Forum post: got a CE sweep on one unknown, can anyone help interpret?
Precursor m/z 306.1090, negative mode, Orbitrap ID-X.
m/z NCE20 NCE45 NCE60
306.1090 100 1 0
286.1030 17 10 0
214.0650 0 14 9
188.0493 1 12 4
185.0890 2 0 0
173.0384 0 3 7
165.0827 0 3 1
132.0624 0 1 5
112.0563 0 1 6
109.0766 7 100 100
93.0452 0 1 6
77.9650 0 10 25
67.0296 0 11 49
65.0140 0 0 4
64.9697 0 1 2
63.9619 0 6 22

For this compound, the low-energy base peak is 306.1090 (C12H18F2N3O2S-) and the high-energy base peak is 109.0766 (C6H9N2-).
Q: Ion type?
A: [M-H]-
Q: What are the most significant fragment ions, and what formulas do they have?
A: 286.1030 C12H17FN3O2S-; 214.0650 C8H12N3O2S-; 188.0493 C6H10N3O2S-; 109.0766 C6H9N2-; 77.9650 NO2S-; 67.0296 C3H3N2-; 63.9619 O2S-
Q: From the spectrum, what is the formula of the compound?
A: C12H19F2N3O2S
Q: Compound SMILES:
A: CC(C)n1cc(S(=O)(=O)NC2CCC(F)(F)CC2)cn1
